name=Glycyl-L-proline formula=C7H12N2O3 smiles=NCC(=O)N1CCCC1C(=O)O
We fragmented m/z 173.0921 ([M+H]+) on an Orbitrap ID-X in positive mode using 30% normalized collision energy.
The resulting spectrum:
30-100%:
70.065 [C4H8N+] / 116.070 [C5H10NO2+]
0-5%:
127.086 [C6H11N2O+] / 173.092 [C7H13N2O3+]
